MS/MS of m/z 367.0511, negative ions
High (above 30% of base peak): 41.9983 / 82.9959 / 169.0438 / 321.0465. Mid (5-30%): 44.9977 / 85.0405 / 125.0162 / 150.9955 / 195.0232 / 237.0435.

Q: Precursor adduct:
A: [M+HCOO]-
Q: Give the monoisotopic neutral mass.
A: 322.0543
Q: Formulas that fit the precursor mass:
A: C9H10N10S2 (-0.7 ppm), C11H13F3N4S2 (-1.5 ppm), C9H16F2O8S (-1.5 ppm), C9H20Cl2N2O4S (+2.5 ppm), C15H15ClN2O2S (-4.3 ppm); 44 CHNOPSFCl formulas within 5 ppm
Q: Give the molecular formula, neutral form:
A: C15H15ClN2O2S
Q: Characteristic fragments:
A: 41.9983 = cyanate
Q: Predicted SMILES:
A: O=C(Cc1ccc(Cl)cc1)NCCNC(=O)c1cccs1
Q: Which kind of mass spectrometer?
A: Orbitrap ID-X, MSn scans merged into one pseudo-MS2
Q: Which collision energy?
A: NCE 15/20/40/60 merged
